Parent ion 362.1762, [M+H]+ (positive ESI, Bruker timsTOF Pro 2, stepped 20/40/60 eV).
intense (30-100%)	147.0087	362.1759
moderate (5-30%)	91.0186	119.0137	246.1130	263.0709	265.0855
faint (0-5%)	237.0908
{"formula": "C23H23NO3", "smiles": "C1(C)CCN(C(=O)c2cccc3c(=O)c(C)c(-c4ccccc4)oc23)CC1"}
